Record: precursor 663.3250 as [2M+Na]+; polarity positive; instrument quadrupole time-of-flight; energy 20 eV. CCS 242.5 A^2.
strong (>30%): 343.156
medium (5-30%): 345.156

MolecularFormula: C16H24N4OS. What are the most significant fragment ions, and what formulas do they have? 343.156 C16H24N4NaOS+.
